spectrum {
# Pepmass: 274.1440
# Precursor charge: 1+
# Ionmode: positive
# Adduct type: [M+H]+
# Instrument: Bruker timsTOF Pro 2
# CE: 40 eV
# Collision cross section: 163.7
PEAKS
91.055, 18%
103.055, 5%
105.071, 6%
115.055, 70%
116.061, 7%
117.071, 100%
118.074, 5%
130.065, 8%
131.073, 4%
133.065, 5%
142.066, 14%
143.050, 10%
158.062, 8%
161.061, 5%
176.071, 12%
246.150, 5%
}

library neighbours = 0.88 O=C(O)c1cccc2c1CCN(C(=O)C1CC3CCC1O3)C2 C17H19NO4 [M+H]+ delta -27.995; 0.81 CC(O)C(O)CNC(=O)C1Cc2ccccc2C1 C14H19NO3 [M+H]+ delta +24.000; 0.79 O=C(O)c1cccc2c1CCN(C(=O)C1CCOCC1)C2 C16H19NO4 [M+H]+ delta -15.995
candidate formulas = C16H19NO3 (+0.8 ppm), C11H22F3NOS (-2.5 ppm), C10H21F2NO5 (-7.5 ppm); 14 CHNOPSFCl formulas within 10 ppm
formula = C16H19NO3
fragments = 117.071 C9H9+, 115.055 C9H7+, 91.055 C7H7+
diagnostic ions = 91.055 = benzyl/tropylium
smiles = CCC1(C(=O)N2CCc3c(cccc3C(=O)O)C2)CC1
